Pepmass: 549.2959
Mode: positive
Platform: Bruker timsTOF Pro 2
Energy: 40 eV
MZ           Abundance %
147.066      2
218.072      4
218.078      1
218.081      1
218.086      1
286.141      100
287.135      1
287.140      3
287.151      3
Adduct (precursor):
[2M+Na]+
Elemental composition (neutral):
C15H21NO3
List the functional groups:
amide, methoxy, benzene ring
Title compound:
N-{[2-(cyclopentyloxy)-4-methoxyphenyl]methyl}acetamide
Write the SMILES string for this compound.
COc1ccc(CNC(C)=O)c(OC2CCCC2)c1
